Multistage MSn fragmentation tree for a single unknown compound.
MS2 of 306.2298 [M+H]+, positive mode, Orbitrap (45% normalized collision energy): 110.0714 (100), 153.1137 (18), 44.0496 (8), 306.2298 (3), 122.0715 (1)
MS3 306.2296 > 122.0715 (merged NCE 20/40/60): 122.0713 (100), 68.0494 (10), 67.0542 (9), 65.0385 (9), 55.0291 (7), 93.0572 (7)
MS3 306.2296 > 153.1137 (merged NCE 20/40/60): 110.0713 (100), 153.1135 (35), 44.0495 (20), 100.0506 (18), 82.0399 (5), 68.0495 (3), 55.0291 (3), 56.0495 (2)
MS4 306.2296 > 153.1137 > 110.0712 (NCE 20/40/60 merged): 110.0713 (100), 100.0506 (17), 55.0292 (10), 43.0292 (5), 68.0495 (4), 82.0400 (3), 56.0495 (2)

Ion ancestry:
C16H28N5O+ -(C10H20N2O)-> C6H8N3+
C16H28N5O+ -(C9H15NO)-> C7H13N4+ -(C2H5N)-> C5H8N3+
Q: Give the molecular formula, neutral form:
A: C16H27N5O
Q: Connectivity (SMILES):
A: CN(Cc1nnc2n1CCC2)C(=O)NC1CCCCCCC1
